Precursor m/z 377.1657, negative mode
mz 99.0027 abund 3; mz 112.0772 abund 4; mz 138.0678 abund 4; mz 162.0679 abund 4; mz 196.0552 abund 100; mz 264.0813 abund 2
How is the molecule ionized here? [M-H]-
Which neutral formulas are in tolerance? C18H26N4O3S (+1.1 ppm), C13H29F3N4OS2 (-1.4 ppm), C13H26F4N4O2S (+4.5 ppm), C11H29ClFN6O3P (+4.9 ppm), C14H27F4N2O3P (+9.1 ppm); 81 CHNOPSFCl formulas within 10 ppm
Formula: C18H26N4O3S
Peak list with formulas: 196.0552 C8H10N3OS-, 112.0772 C6H10NO-, 99.0027 C3H3N2S-
Write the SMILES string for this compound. CC(CC(=O)N1CCCC1C(=O)Nc1nccs1)NC(=O)C1CCCC1
Instrument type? Bruker timsTOF Pro 2
Energy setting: 40 eV
CCS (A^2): 188.2
